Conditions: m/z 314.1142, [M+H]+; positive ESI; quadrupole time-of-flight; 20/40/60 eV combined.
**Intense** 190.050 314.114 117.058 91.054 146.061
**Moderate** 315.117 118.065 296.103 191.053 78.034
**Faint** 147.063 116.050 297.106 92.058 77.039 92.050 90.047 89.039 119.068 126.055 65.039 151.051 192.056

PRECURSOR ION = C16H16N3O4+
FRAGMENTS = 296.103 C16H14N3O3+, 190.050 C10H8NO3+, 146.061 C9H8NO+, 117.058 C8H7N+, 116.050 C8H6N+, 78.034 C5H4N+
NEUTRAL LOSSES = H2O (water) to 296.103
DIAGNOSTIC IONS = 77.039 = phenyl
FORMULA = C16H15N3O4
SMILES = O=C1OCCN1c1ccc(C(=O)Nc2ncccc2OC)cc1
